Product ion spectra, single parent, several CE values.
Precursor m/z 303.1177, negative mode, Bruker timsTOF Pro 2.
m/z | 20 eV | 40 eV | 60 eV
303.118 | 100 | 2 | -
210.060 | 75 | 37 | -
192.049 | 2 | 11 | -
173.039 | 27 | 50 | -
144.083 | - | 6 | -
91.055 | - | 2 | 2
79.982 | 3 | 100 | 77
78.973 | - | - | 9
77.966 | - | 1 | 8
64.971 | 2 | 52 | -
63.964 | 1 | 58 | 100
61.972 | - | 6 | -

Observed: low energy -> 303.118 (C16H19N2O2S-) base peak; high energy -> 63.964 (O2S-) base peak.
Name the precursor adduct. [M-H]-. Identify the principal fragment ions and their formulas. 210.060 C10H12NO2S-, 192.049 C10H10NOS-, 173.039 C6H9N2O2S-, 79.982 H2NO2S-, 64.971 HO2S-, 63.964 O2S-. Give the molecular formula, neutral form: C16H20N2O2S. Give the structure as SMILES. N#CC1CCC(S(=O)(=O)NC2CCCc3ccccc32)C1. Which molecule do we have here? 3-cyano-N-(1,2,3,4-tetrahydronaphthalen-1-yl)cyclopentane-1-sulfonamide.
